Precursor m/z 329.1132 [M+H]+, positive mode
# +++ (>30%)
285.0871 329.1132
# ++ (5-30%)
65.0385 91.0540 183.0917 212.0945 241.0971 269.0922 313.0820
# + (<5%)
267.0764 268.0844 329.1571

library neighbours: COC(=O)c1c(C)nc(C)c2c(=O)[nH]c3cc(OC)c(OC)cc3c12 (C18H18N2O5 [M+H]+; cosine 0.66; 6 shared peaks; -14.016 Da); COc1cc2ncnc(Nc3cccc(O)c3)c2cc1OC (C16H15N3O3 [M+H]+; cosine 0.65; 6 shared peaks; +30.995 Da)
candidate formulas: C17H16N2O5 (0.0 ppm), C12H19F3N2O3S (-2.8 ppm), C11H17N6O4P (+3.2 ppm); 34 CHNOPSFCl formulas within 5 ppm
formula: C17H16N2O5
fragments: 313.0820 C16H13N2O5+, 285.0871 C15H13N2O4+, 269.0922 C15H13N2O3+
smiles: COc1cc2nc(O)c3c(C)nc(C)c(C(=O)O)c3c2cc1OC
instrument: Orbitrap ID-X, MSn scans merged into one pseudo-MS2
collision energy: stepped or merged NCE 20/40/60
